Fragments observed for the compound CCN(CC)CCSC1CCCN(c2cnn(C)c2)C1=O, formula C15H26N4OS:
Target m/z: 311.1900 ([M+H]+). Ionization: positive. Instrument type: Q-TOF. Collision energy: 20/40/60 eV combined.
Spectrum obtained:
{"m_z": [108.0567,148.0880,150.1037,178.0985,179.1061,182.0757,238.1023,311.1912], "i": [0.15,0.21,1.00,0.07,0.07,0.12,0.99,0.90], "ann": ["C5H6N3+","C8H10N3+","C8H12N3+","C9H12N3O+","C9H13N3O+","C8H12N3S+","C11H16N3OS+","C15H27N4OS+"]}
CCS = 172.5
